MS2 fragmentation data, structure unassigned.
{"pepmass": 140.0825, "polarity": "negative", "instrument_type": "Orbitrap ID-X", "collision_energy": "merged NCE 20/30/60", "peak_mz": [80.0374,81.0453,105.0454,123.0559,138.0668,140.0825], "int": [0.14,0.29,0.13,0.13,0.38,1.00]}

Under [M-H]-, neutral M equals 140.0825 + 1.0073 = 141.0898 Da.
Candidate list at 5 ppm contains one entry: C6H11N3O (-3.1 ppm, RDBE 3).
Candidate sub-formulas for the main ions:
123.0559 C6H7N2O-, loss of ammonia (H3N)
105.0454 C6H5N2-, loss of H5NO
81.0453 C4H5N2-, loss of C2H5NO
80.0374 C4H4N2-, loss of C2H6NO
Product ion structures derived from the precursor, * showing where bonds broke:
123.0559 *C(CO)Cc1cnc[nH]1
105.0454 *CC(*)Cc1cnc[nH]1
81.0453 *Cc1cnc[nH]1
80.0374 *Cc1cnc[nH]1
Our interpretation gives L-histidinol (C6H11N3O): NC(CO)Cc1cnc[nH]1
Which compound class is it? Amines
